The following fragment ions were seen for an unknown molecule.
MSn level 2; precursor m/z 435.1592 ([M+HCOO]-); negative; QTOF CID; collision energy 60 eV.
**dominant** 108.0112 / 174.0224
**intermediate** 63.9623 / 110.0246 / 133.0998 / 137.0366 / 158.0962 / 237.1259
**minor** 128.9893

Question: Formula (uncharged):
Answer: C20H26N2O4S
Question: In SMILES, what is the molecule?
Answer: CC(C)c1ccc2c(c1)C(NC(=O)c1coc(S(=O)(=O)N(C)C)c1)CCC2
